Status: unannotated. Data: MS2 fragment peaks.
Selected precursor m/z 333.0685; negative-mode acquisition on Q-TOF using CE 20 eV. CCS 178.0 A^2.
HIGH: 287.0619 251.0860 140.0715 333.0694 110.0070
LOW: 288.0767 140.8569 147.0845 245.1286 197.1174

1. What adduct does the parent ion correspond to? [M+HCOO]-
2. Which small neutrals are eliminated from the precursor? CH2O2 (formic acid from the adduct) to 287.0619
3. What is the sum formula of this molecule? C12H17ClN2O2S
4. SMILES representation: O=C(NCc1ccc(Cl)s1)NC1CCC(CO)C1
5. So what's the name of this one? 1-[(5-chlorothiophen-2-yl)methyl]-3-[(1S,3R)-3-(hydroxymethyl)cyclopentyl]urea
